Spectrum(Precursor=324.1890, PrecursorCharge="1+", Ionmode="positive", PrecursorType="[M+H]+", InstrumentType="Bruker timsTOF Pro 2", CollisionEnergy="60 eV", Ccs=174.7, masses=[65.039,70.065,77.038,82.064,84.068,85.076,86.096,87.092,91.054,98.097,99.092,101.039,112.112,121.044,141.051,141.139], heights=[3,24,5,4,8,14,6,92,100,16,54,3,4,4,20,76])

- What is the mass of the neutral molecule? 323.1809
- To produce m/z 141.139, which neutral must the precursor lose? C9H7F2NO
- Do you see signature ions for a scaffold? 91.054 = benzyl/tropylium, 77.038 = phenyl
- Formula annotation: C17H23F2N3O
- Compound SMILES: O=C(NC(c1ccccc1)C(F)F)N1CCN(C2CCC2)CC1
